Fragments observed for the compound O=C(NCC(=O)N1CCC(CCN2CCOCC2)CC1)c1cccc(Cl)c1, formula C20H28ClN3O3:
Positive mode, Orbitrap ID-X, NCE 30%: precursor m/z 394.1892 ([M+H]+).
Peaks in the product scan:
**strong [above 30% of base peak]** 112.112
**medium [5-30%]** 138.994; 196.015; 199.180; 394.190
**weak [below 5%]** 86.060; 168.020
